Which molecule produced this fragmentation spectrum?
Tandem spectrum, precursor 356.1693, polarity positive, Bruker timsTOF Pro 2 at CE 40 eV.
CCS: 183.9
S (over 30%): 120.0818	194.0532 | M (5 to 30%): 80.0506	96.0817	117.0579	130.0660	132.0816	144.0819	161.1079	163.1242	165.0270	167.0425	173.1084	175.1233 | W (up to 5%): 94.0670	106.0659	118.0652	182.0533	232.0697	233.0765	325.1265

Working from [M+H]+: M = 356.1693 - 1.0073 = 355.1620 Da.
Elemental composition C19H19F2N5 (+3.3 ppm, RDBE 12), picked from 49 formulas within 10 ppm.
The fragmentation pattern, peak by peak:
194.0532 C9H6F2N3+, loss of C10H14N2
173.1084 C11H13N2+, loss of C8H7F2N3
132.0816 C9H10N+, loss of C10H10F2N4
120.0818 C8H10N+, loss of C11H10F2N4
96.0817 C6H10N+, loss of C13H10F2N4
These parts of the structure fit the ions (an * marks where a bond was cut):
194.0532 *CNc1ncnc2cc(F)c(F)cc12
173.1084 *CC1CCN(C)C1c1cccnc1
96.0817 *CC1CCN(C)C1*
Assigned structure C1(c2cccnc2)C(CNc2ncnc3cc(F)c(F)cc23)CCN1C; molecular formula C19H19F2N5.
